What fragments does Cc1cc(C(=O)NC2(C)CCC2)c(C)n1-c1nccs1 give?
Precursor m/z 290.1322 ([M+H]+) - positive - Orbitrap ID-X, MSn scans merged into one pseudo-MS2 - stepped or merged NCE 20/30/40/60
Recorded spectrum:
major [over 30%]: 205.043 / 179.064 / 94.065 | moderate [5 to 30%]: 290.133 / 222.070 / 177.048 / 164.040 / 163.032 / 86.006 / 58.995 | minor [up to 5%]: 150.037 / 138.037 / 133.076 / 123.014 / 95.049 / 93.057 / 77.039 / 69.070 / 67.054 / 53.039
